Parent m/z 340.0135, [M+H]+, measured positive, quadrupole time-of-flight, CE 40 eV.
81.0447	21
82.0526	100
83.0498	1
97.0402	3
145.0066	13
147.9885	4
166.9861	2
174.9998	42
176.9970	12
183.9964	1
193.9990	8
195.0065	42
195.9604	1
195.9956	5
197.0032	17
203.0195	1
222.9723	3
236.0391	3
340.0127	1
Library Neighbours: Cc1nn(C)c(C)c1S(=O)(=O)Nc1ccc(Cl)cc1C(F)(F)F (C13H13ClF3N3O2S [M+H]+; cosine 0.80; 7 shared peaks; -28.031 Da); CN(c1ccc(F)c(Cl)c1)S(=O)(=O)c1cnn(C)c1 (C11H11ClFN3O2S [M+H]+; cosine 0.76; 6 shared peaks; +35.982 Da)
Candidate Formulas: C11H9ClF3N3O2S (+1.8 ppm), C7H2F5N9S (-3.5 ppm), C7H7F5N3O5P (+5.5 ppm); 102 CHNOPSFCl formulas within 10 ppm
Formula: C11H9ClF3N3O2S
Precursor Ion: C11H10ClF3N3O2S+
Fragments: 145.0066 C4H5N2O2S+; 82.0526 C4H6N2+; 81.0447 C4H5N2+
Smiles: Cn1cc(S(=O)(=O)Nc2ccc(Cl)cc2C(F)(F)F)cn1
Name: N-[4-chloro-2-(trifluoromethyl)phenyl]-1-methyl-1H-pyrazole-4-sulfonamide
